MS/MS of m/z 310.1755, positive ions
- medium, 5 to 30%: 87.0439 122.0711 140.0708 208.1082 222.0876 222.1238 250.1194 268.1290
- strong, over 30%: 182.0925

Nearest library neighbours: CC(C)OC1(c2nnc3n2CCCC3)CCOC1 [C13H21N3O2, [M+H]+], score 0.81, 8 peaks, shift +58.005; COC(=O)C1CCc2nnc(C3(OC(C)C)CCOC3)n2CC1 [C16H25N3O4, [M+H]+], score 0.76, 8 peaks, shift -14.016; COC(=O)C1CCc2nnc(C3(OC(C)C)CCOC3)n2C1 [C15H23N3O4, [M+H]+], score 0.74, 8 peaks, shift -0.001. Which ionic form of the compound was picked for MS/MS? [M+H]+. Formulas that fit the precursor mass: C15H23N3O4 (-2.0 ppm), C16H24FN3S (+2.3 ppm), C15H26ClF2NO (+3.6 ppm); 8 CHNOPSFCl formulas within 5 ppm. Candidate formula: C15H23N3O4. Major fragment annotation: 182.0925 C8H12N3O2+; 122.0711 C6H8N3+; 87.0439 C4H7O2+. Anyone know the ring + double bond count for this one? 6. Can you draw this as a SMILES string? COC(=O)C1CCn2c(nnc2C2(OC(C)C)CCOC2)C1. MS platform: Orbitrap ID-X. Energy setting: NCE 45%.
